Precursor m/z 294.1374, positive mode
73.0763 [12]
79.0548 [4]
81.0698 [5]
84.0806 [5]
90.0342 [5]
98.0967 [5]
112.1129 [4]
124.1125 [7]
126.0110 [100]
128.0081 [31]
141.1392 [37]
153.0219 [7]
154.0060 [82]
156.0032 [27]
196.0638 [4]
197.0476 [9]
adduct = [M+H]+
formula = C15H20ClN3O
precursor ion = C15H21ClN3O+
fragments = 197.0476 C9H10ClN2O+; 154.0060 C7H5ClNO+; 141.1392 C8H17N2+; 126.0110 C6H5ClN+; 73.0763 C3H9N2+
groups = amide; secondary amine; pyridine; aryl chloride
name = 2-(5-chloropyridin-2-yl)-1-{5,8-diazaspiro[3.6]decan-5-yl}ethan-1-one
smiles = c1cc(Cl)cnc1CC(=O)N1CCNCCC12CCC2
instrument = Bruker timsTOF Pro 2
collision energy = 40 eV
ccs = 165.1
